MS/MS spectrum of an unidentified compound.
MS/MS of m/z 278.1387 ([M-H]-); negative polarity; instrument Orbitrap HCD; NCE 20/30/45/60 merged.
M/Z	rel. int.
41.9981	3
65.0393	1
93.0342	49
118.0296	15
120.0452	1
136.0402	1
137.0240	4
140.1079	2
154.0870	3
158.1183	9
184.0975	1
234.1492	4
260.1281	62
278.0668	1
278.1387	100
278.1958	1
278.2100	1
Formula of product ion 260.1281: C15H18NO3-
Fingerprint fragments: 41.9981 = cyanate
What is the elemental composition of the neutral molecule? C15H21NO4
Notes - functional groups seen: carboxylic acid, amide, phenol, benzene ring, long alkyl chain
Molecule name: Salcaprozic acid
Identify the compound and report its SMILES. O=C(O)CCCCCCCNC(=O)c1ccccc1O
